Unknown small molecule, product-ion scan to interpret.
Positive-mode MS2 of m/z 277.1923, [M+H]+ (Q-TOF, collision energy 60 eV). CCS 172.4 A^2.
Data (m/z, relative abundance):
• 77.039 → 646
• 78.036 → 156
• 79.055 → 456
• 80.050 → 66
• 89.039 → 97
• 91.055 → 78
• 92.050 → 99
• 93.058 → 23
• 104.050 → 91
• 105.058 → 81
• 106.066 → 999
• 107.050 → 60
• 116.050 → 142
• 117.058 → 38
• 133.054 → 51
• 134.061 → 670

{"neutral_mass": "276.1838", "precursor_ion": "C16H25N2O2+", "fragments": "134.061 C8H8NO+; 116.050 C8H6N+; 106.066 C7H8N+; 104.050 C7H6N+; 92.050 C6H6N+; 89.039 C7H5+; 79.055 C6H7+; 77.039 C6H5+", "diagnostic_ions": "91.055 = benzyl/tropylium, 77.039 = phenyl", "formula": "C16H24N2O2", "rdbe": "6", "groups": "amide; alcohol; secondary amine; benzene ring", "smiles": "NC(=O)c1cccc(CNCC2(O)CCCCCC2)c1", "name": "3-({[(1-hydroxycycloheptyl)methyl]amino}methyl)benzamide"}
